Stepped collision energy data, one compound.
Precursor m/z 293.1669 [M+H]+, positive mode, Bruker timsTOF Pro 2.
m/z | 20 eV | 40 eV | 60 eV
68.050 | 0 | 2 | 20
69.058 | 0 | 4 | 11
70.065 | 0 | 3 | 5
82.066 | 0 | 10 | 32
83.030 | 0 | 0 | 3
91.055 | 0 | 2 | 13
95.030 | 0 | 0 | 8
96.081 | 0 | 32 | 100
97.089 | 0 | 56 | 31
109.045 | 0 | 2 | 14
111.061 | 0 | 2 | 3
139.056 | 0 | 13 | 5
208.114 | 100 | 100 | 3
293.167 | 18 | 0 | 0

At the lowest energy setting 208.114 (C12H15FNO+) is the base peak; at the highest, 96.081 (C6H10N+) is.
1. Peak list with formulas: 208.114 C12H15FNO+, 139.056 C8H8FO+, 109.045 C7H6F+, 97.089 C6H11N+, 96.081 C6H10N+, 82.066 C5H8N+, 69.058 C4H7N+, 68.050 C4H6N+
2. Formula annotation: C16H21FN2O2
3. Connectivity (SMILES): O=C(NC1CC1)C1CCCN1CCOc1ccccc1F
